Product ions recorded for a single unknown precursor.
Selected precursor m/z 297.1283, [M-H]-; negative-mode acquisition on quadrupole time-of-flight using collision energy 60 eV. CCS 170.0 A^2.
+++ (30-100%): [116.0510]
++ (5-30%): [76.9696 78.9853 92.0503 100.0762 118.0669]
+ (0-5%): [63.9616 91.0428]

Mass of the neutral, [M-H]- basis: 297.1283 + 1.0073 = 298.1356 Da
Formula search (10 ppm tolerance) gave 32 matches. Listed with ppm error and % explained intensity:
C12H16F2N6O +0.7 ppm, 90%
C14H22N2O3S +1.6 ppm, 100%
C14H20ClFN4 -1.6 ppm, 90%
C15H15FN6 +4.5 ppm, 90%
C14H19FN2O4 +9.0 ppm, 93%
C14H22N2O3S accounts for m/z 76.9696 as CHO2S-, something the runner-up C14H19FN2O4 cannot do.
The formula C14H22N2O3S best accounts for the observed fragments, at +1.6 ppm and RDBE 5.
Fragment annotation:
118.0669 C8H8N-, loss of C6H13NO3S
116.0510 C8H6N-, loss of C6H15NO3S
100.0762 C5H10NO-, loss of C9H11NO2S
92.0503 C6H6N-, loss of C8H15NO3S
91.0428 C6H5N-, loss of C8H16NO3S
78.9853 CH3O2S-, loss of C13H18N2O
76.9696 CHO2S-, loss of C13H20N2O
Fragment-to-structure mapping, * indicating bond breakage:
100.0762 *NC(=O)CC(C)C
92.0503 *Nc1ccccc1*
91.0428 *Nc1ccccc1*
78.9853 *S(C)(=O)=O
Solution: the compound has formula C14H22N2O3S and SMILES CC(C)CC(=O)NC(C)c1ccccc1NS(C)(=O)=O.
